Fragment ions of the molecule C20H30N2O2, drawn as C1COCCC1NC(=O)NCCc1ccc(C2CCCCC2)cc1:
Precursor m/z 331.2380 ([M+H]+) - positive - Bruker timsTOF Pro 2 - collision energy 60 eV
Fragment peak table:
[105.070, 100 C8H9+; 85.066, 60 C5H9O+; 67.055, 37 C5H7+; 102.092, 21 C5H12NO+; 103.055, 19 C8H7+; 119.086, 18 C9H11+; 83.086, 16 C6H11+; 79.055, 15 C6H7+; 130.066, 13 C9H8N+; 91.054, 12 C7H7+; 77.040, 12 C6H5+; 148.076, 11 C9H10NO+; 187.149, 8 C14H19+; 117.071, 8 C9H9+; 65.040, 5 C5H5+; 115.055, 3 C9H7+; 119.050, 2; 131.050, 2 C9H7O+; 81.071, 2 C6H9+; 131.085, 2 C10H11+]
CCS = 182.4
